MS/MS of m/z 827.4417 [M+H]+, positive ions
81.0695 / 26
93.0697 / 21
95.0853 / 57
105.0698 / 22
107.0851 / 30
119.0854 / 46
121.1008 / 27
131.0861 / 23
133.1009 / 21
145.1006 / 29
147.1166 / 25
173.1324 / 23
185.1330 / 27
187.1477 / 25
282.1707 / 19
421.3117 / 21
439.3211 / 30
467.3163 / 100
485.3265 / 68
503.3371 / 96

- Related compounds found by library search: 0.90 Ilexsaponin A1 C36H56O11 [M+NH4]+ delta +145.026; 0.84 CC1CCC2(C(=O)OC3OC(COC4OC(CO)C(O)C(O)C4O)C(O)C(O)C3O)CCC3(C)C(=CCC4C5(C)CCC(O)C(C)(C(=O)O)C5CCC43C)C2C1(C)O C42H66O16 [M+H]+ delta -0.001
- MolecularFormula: C42H66O16
- Determine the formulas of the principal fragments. 503.3371 C30H47O6+; 485.3265 C30H45O5+; 467.3163 C30H43O4+
- RDBE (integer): 10
- Which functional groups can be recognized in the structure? carboxylic acid, ester, alcohol, glycoside
- What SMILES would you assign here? CC1(C)CCC2(C(=O)OC3OC(COC4OC(CO)C(O)C(O)C4O)C(O)C(O)C3O)CCC3(C)C(=CCC4C5(C)CCC(O)C(C)(C(=O)O)C5CCC43C)C2C1O
- Which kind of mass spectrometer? Orbitrap ID-X
- Which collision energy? NCE 15/20/60 merged
